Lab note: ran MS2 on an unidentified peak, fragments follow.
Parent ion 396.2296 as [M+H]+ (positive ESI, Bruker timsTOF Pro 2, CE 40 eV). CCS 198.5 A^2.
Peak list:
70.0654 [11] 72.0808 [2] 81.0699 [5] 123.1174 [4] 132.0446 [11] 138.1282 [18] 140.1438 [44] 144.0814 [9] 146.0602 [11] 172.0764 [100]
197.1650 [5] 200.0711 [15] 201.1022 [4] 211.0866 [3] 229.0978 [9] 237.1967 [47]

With [M+H]+ as the ion type, we get M = 396.2296 - 1.0073 = 395.2223.
54 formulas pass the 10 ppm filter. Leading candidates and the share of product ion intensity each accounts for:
C16H29N9OS +1.9 ppm, 99%
C23H29N3O3 +3.6 ppm, 100%
C18H30ClN7O +5.8 ppm, 99%
C23H29N3O3 explains the most fragment signal, so it is taken as the formula (+3.6 ppm, 11 rings plus double bonds).
Fragment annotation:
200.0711 C12H10NO2+, loss of C11H20N2O
172.0764 C11H10NO+, loss of C12H20N2O2
146.0602 C9H8NO+, loss of C14H22N2O2
140.1438 C9H18N+, loss of C14H12N2O3
138.1282 C9H16N+, loss of C14H14N2O3
132.0446 C8H6NO+, loss of C15H24N2O2
70.0654 C4H8N+, loss of C19H22N2O3
For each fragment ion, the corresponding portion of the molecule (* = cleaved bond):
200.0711 *C(=O)C1c2ccccc2C(=O)N1C1CC1
172.0764 *C1c2ccccc2C(=O)N1C1CC1
140.1438 *N1CCC(C)C2(CCC2)C1
138.1282 *N1CCC(C)C2(CCC2)C1
Confirmed: CC1CCN(C(=O)CNC(=O)C2c3ccccc3C(=O)N2C2CC2)CC12CCC2 (C23H29N3O3).
